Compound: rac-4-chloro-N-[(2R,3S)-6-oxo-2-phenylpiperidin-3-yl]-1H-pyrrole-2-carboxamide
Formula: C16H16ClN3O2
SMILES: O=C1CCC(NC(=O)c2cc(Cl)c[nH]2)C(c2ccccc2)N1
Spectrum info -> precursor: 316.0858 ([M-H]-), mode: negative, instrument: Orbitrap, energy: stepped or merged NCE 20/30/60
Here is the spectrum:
41.9981:250 99.9954:276 124.9908:24 125.0276:47 143.0012:999 316.0855:433
